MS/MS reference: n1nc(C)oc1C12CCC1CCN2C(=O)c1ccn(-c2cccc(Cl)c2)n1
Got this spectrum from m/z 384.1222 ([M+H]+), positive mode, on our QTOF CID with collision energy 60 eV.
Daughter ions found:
111.000:4 114.034:8 115.042:8 141.045:9 142.053:63 150.011:6 170.048:6 205.017:100 223.028:2
Ion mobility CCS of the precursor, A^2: 195.5
